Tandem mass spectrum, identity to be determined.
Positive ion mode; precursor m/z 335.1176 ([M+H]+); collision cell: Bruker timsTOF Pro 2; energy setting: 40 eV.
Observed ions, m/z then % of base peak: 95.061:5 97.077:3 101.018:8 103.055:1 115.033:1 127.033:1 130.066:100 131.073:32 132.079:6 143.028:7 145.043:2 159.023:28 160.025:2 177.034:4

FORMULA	C15H18N4O3S
SMILES	Cc1nc(S(=O)(=O)N2Cc3ccccc3CC2C(N)=O)cn1C
NAME	(3S)-2-[(1,2-dimethyl-1H-imidazol-4-yl)sulfonyl]-1,2,3,4-tetrahydroisoquinoline-3-carboxamide
